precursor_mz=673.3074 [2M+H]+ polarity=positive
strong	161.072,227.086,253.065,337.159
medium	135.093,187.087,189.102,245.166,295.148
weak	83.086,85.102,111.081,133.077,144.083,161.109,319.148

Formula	C17H24N2O3S
Groups	amide; aniline nitrogen; sulfonamide; benzene ring
Smiles	CC(C)=C(C)CC(=O)Nc1ccc(C)c(N2CCCS2(=O)=O)c1
Instrument	Bruker timsTOF Pro 2
Collision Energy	60 eV
Ccs	251.4
